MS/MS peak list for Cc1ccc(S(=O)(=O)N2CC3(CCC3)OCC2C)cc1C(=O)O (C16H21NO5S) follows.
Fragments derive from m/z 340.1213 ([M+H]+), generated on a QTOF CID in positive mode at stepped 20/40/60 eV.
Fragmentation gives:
MZ;Height;Annotation
67.055;11;C5H7+
77.039;49;C6H5+
79.055;37;C6H7+
82.065;14;C5H8N+
84.081;8;C5H10N+
107.050;6;C7H7O+
110.097;87;C7H12N+
112.076;59;C6H10NO+
126.092;6;C7H12NO+
135.044;100;C8H7O2+
140.107;8;C8H14NO+
141.115;65;C8H15NO+
156.103;6;
163.051;16;
199.006;53;C8H7O4S+
216.034;8;C8H10NO4S+
256.064;45;C11H14NO4S+
274.075;14;C11H16NO5S+
282.080;44;C13H16NO4S+
340.123;32;C16H22NO5S+
